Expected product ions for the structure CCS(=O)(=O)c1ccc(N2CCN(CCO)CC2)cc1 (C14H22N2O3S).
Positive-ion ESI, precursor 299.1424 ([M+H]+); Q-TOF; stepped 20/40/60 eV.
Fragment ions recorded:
70.065 / 5
84.081 / 4
88.076 / 8
91.054 / 3
118.065 / 12
119.073 / 24
132.081 / 5
175.123 / 7
184.043 / 6
196.043 / 5
206.142 / 7
212.074 / 8
224.073 / 5
252.093 / 5
281.132 / 4
299.143 / 100
